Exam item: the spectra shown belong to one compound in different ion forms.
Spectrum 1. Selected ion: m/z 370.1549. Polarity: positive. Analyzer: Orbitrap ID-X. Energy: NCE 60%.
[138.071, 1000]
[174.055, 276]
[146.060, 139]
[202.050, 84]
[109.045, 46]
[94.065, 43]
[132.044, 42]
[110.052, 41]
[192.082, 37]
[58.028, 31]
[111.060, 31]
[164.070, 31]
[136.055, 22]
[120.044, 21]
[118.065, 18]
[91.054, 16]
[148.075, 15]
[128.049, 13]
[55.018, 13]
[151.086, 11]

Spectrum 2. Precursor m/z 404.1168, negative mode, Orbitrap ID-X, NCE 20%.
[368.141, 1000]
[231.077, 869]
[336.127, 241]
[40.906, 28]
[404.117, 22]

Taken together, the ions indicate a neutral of 369.1476 from 370.1549 as [M+H]+; 369.1474 from 404.1168 as [M+Cl]-.
{"formula": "C20H20FN3O3", "fragments": "from the [M+Cl]- precursor, 368.141 C20H19FN3O3-; 231.077 C12H11N2O3-", "smiles": "CNC(=O)c1cccc(NC(=O)C2CC(=O)N(c3ccc(F)c(C)c3)C2)c1"}
